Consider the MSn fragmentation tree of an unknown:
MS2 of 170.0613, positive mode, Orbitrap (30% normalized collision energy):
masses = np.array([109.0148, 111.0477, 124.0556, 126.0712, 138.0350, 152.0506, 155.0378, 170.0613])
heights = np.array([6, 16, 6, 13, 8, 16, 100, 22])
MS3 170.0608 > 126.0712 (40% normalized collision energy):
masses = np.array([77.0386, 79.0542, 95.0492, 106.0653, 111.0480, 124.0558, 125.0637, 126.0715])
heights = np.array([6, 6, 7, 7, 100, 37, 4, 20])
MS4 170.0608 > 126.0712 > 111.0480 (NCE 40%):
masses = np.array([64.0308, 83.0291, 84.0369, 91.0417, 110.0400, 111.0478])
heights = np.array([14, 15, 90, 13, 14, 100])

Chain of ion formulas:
C8H9FNO2+ -(CO2)-> C7H9FN+ -(CH3)-> C6H6FN+
Question: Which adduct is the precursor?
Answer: [M+H]+
Question: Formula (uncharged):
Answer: C8H8FNO2
Question: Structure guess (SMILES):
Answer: CNc1ccc(C(=O)O)cc1F
Question: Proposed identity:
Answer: 3-fluoro-4-(methylamino)benzoic acid
